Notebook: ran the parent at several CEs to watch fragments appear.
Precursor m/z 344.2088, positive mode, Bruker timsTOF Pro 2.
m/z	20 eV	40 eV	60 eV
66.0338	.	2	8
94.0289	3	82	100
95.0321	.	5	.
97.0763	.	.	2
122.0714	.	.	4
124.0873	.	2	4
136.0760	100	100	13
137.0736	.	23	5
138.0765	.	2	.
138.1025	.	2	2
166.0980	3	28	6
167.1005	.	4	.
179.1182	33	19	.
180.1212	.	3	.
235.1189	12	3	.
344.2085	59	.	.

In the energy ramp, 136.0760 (C8H10NO+) starts as the base peak and 94.0289 (C5H4NO+) ends as it.
ADDUCT	[M+H]+
FORMULA	C18H25N5O2
SMILES	O=C(c1cccn1C(C)C)N1CCOC(c2ccnc(N(C)C)n2)C1
